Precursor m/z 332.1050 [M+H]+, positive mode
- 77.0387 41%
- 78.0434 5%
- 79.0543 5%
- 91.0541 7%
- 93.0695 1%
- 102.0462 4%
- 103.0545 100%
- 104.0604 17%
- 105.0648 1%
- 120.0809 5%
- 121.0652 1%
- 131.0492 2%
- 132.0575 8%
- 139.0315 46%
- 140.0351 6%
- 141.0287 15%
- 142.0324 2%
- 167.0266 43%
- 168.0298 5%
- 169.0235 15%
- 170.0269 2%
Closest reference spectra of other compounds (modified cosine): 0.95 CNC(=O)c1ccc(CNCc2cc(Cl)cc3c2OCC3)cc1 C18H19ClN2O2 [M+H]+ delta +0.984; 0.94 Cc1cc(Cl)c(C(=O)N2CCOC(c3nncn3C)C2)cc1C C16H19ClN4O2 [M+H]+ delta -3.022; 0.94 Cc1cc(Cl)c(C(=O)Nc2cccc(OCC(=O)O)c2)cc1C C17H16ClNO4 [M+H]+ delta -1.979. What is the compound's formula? C18H18ClNO3. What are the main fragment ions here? 167.0266 C9H8ClO+, 139.0315 C8H8Cl+, 103.0545 C8H7+. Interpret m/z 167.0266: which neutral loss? C9H11NO2. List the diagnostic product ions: 91.0541 = benzyl/tropylium, 77.0387 = phenyl. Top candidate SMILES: O=C(Cc1cc(Cl)cc2c1OCC2)NC(CO)c1ccccc1. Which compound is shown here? 2-(5-chloro-2,3-dihydro-1-benzofuran-7-yl)-N-[(1R)-2-hydroxy-1-phenylethyl]acetamide. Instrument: Bruker timsTOF Pro 2. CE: 60 eV. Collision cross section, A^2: 175.1.
